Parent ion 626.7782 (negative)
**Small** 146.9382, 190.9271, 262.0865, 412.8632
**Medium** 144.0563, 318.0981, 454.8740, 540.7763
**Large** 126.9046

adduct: [M-H]-
formula: C12H11I3N2O4
precursor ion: C12H10I3N2O4-
fragments: 540.7763 C9H8I3N2O-; 454.8740 C11H9I2N2O2-; 126.9046 I-
smiles: CC(=O)Nc1c(I)c(C(=O)O)c(I)c(N(C)C(C)=O)c1I
name: Metrizoic acid
instrument: Orbitrap ID-X
collision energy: merged NCE 15/20/60
